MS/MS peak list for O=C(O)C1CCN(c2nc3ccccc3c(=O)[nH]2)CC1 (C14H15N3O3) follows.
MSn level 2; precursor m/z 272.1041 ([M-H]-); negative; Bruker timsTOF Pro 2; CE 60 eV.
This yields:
intense (over 30%): 117.0461 [C7H5N2-],171.0569 [C10H7N2O-]
moderate (5 to 30%): 115.0304 [C7H3N2-],116.0384 [C7H4N2-],142.0418 [C8H4N3-],158.0485 [C9H6N2O-],160.0518 [C8H6N3O-],172.0517 [C9H6N3O-],173.0714 [C10H9N2O-],182.0486 [C11H6N2O-],185.0723 [C11H9N2O-],197.0720 [C12H9N2O-]
Ion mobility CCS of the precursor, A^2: 167.4
